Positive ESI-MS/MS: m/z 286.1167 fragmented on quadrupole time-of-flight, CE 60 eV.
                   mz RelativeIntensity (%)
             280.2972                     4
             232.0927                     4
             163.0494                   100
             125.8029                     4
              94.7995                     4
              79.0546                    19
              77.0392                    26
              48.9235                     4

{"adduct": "[M+H-NH3]+", "neutral_mass": "302.1354", "formula": "C13H17F3N4O", "fragments": "163.0494 C6H6F3N2+, 79.0546 C6H7+", "smiles": "Cn1nc(CNC(=O)C2CC(N)C3CC23)cc1C(F)(F)F"}
